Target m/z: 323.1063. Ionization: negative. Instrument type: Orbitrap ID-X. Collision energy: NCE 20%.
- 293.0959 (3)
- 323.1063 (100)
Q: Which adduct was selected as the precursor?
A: [M-H]-
Q: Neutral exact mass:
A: 324.1144
Q: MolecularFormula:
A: C15H20N2O4S
Q: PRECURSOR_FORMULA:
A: C15H19N2O4S-
Q: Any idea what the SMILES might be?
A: CN1CCCc2ccc(S(=O)(=O)NC(=O)C3(C)COC3)cc21
Q: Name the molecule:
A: 3-methyl-N-[(1-methyl-1,2,3,4-tetrahydroquinolin-7-yl)sulfonyl]oxetane-3-carboxamide
